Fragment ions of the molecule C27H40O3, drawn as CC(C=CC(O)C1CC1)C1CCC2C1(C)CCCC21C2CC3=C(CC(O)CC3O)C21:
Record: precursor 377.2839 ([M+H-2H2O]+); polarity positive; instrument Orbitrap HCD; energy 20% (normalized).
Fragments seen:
[(67.054;8) = C5H7+, (81.069;9) = C6H9+, (95.085;10) = C7H11+, (107.085;9) = C8H11+, (109.101;9) = C8H13+, (117.069;8) = C9H9+, (119.085;12) = C9H11+, (133.101;8) = C10H13+, (135.080;85) = C9H11O+, (147.116;11) = C11H15+, (161.132;11) = C12H17+, (225.164;15) = C17H21+, (241.195;11) = C18H25+, (243.174;51) = C17H23O+, (251.179;8) = C19H23+, (267.174;16) = C19H23O+, (269.190;8) = C19H25O+, (359.273;39) = C27H35+, (377.284;100) = C27H37O+]
